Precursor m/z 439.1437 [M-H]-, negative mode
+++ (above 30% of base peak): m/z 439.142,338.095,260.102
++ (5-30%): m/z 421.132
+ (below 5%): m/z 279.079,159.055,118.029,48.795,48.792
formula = C22H24N4O4S
precursor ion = C22H23N4O4S-
neutral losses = H2O (water) to 421.132
smiles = COCCNC(=O)c1c(NC(=O)c2cc(-c3ccccc3O)n[nH]2)sc2c1CCCC2
instrument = Orbitrap ID-X
collision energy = 20% (normalized)
